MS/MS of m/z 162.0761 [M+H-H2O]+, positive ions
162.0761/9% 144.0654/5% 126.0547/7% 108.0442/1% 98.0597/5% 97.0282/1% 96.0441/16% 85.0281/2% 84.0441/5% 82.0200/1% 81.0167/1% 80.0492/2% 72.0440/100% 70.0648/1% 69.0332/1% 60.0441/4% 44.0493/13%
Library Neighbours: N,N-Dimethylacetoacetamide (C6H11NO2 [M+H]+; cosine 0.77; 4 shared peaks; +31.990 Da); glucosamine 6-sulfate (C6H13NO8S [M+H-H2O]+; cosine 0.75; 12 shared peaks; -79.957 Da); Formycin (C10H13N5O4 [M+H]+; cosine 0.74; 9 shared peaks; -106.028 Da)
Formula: C6H13NO5
Precursor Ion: C6H12NO4+
Np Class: Carbohydrates; Aminosugars and aminoglycosides; Aminosugars
Smiles: NC1C(O)OC(CO)C(O)C1O
Name: D-Galactosamine
Reported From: Escherichia coli
Instrument: Orbitrap ID-X
Collision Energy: NCE 20
